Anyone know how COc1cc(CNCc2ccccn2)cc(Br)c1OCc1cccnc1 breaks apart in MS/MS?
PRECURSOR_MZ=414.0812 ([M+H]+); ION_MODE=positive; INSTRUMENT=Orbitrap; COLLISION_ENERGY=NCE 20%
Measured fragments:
92.0493 100, 306.0123 79, 305.0283 6, 414.0809 5, 212.9545 3, 273.9861 3
